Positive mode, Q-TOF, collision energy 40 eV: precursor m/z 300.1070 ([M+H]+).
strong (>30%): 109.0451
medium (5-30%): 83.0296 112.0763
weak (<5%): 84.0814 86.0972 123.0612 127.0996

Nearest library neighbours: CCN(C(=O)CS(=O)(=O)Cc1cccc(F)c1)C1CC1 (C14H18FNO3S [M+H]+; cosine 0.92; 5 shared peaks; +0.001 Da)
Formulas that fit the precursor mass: C7H18FN7OS2 (-0.4 ppm), C14H18FNO3S (+1.9 ppm), C11H23Cl2N3S (+2.5 ppm), C9H13F4N5O2 (-2.7 ppm), C10H17F3N3O2P (-4.4 ppm); 33 CHNOPSFCl formulas within 10 ppm
Suggest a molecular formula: C14H18FNO3S
What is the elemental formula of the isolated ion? C14H19FNO3S+
Count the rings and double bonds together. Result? 6
Proposed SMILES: O=C(CS(=O)(=O)Cc1cccc(F)c1)N1CCCCC1
